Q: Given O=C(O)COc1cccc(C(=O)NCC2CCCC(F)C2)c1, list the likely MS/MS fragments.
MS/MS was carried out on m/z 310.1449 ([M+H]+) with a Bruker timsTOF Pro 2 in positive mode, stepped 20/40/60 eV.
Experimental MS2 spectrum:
'179.0352': 100
'310.1457': 30
'290.1394': 29
'95.0860': 10
'196.0614': 9
'151.0406': 9
'150.0556': 6
'77.0389': 6
'109.0291': 5
'79.0547': 3
'122.0606': 3
'105.0338': 3
'107.0497': 3
'92.0258': 2
'93.0341': 2
'121.0289': 2
